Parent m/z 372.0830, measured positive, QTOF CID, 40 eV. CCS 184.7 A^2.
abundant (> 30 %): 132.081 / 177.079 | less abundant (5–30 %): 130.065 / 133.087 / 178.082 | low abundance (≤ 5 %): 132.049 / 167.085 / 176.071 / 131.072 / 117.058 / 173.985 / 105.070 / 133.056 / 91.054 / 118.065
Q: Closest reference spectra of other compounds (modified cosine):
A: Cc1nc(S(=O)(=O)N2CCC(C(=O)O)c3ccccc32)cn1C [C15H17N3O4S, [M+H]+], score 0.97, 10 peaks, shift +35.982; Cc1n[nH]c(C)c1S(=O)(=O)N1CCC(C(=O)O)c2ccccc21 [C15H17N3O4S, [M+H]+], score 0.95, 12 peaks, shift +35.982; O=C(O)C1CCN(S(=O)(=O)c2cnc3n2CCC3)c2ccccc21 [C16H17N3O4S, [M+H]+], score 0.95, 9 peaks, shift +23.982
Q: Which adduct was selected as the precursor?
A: [M+H]+
Q: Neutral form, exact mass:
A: 371.0751
Q: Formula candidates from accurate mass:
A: C15H15F2N3O4S (+1.6 ppm), C10H16ClF2N7O2S (+3.9 ppm), C12H15Cl2N9O (-5.2 ppm); 138 CHNOPSFCl formulas within 10 ppm
Q: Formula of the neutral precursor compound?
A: C15H15F2N3O4S
Q: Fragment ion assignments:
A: 177.079 C10H11NO2+; 132.081 C9H10N+; 130.065 C9H8N+
Q: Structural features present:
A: carboxylic acid, aniline nitrogen, sulfonamide, benzene ring, pyrazole
Q: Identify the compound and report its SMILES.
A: O=C(O)C1CCN(S(=O)(=O)c2cnn(CC(F)F)c2)c2ccccc21
